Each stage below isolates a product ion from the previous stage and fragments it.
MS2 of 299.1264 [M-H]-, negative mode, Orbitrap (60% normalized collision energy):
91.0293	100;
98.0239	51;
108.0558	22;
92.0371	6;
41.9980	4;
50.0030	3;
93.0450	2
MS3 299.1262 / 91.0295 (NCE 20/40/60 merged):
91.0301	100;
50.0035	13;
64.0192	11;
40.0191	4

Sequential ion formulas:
C14H15N6O2-, minus C9H12N4O2 gives C5H3N2-
{"formula": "C14H16N6O2", "smiles": "O=C(CCC(=O)NN=Cc1ccc[nH]1)NN=Cc1ccc[nH]1"}
